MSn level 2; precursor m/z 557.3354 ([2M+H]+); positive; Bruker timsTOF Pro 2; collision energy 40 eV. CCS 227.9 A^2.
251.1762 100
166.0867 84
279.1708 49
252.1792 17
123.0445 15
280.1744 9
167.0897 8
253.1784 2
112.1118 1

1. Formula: C15H22N2O3
2. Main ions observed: 279.1708 C15H23N2O3+, 251.1762 C14H23N2O2+, 166.0867 C9H12NO2+
3. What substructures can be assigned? amide, lactam, piperazine, furan
4. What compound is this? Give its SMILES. CCc1occc1C(=O)N1CCNC(=O)C1CC(C)C
